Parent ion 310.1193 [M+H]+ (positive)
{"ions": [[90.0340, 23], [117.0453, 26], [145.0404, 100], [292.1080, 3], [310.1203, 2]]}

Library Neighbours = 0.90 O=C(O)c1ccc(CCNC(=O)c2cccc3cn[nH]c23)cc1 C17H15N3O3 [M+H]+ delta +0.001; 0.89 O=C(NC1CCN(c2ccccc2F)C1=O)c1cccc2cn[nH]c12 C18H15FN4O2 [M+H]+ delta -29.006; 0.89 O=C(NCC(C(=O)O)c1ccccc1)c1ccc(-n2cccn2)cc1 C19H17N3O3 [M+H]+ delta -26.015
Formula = C17H15N3O3
Smiles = C(=O)(Nc1ccc(CCC(=O)O)cc1)c1cccc2cn[nH]c12
Instrument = Bruker timsTOF Pro 2
Collision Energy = stepped 20/40/60 eV
Ccs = 175.6
